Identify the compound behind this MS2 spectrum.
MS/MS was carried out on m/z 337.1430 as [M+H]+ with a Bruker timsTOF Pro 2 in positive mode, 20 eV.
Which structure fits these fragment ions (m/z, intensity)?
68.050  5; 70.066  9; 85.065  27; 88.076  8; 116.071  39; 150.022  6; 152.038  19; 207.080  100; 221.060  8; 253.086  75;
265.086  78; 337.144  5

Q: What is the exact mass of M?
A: 336.1355
Q: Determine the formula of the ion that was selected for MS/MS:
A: C13H25N2O6S+
Q: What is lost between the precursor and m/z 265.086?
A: C4H8O
Q: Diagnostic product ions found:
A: 70.066 = pyrrolinium (proline/pyrrolidine immonium)
Q: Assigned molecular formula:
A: C13H24N2O6S
Q: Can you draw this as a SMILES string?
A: COCCN(C1CCOCC1)S(=O)(=O)N1CCCC1C(=O)O
